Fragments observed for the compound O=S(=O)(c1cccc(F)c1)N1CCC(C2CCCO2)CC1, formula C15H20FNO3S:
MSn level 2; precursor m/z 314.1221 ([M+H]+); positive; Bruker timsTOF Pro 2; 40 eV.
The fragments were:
M/Z|Abundance
75.024|26
77.040|41
79.055|71
82.066|46
84.082|33
91.055|33
93.071|114
95.030|1000
95.087|58
96.083|26
109.102|51
112.113|35
121.102|29
123.036|42
158.992|881
188.018|73
